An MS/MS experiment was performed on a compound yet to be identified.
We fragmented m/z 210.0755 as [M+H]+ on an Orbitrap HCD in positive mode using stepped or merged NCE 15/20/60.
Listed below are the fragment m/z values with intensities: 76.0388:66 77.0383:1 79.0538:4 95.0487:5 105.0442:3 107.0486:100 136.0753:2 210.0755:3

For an [M+H]+ ion, the uncharged species has mass 210.0755 - 1.0073 = 209.0682 Da.
4 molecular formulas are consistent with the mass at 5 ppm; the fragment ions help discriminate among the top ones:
C5H12ClN5O2 +1.3 ppm, 93%
C8H13F2NOS -1.8 ppm, 5%
C10H11NO4 -2.8 ppm, 98%
Evidence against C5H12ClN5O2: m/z 79.0538 is matched only by C6H7+ from C10H11NO4.
Since C10H11NO4 explains more fragment intensity than any rival, it was chosen (-2.8 ppm, RDBE 6).
The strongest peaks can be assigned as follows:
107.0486 C7H7O+, loss of C3H5NO3; hydroxybenzyl
95.0487 C6H7O+, loss of C4H5NO3
79.0538 C6H7+, loss of C4H5NO4
76.0388 C2H6NO2+, loss of C8H6O2
Possible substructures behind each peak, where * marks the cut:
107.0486 *Cc1ccc(O)cc1
95.0487 *c1ccc(O)cc1
79.0538 *c1ccc(*)cc1
76.0388 *NCC(=O)O
Ontology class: Carboxylic acids and derivatives
Assigned: 4-Hydroxyphenylacetylglycine / C10H11NO4 / O=C(O)CNC(=O)Cc1ccc(O)cc1
